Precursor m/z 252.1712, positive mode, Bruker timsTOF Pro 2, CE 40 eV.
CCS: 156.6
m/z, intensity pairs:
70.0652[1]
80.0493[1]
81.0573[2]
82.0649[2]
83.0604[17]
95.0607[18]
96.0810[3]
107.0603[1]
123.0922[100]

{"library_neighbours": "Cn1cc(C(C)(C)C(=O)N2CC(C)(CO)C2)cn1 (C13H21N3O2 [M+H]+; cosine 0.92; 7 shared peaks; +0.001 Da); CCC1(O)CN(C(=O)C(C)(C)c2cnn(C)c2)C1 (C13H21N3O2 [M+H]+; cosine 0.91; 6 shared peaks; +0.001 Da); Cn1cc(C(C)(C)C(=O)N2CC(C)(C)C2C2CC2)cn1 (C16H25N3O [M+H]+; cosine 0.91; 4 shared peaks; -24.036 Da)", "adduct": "[M+H]+", "candidate_formulas": "C13H21N3O2 (+2.2 ppm), C11H26NO3P (-4.4 ppm), C12H26ClNO2 (-5.1 ppm), C8H22ClN7 (+5.6 ppm); 5 CHNOPSFCl formulas within 10 ppm", "formula": "C13H21N3O2", "fragments": "123.0922 C7H11N2+, 83.0604 C4H7N2+", "smiles": "COCC1CCN1C(=O)C(C)(C)c1cnn(C)c1"}
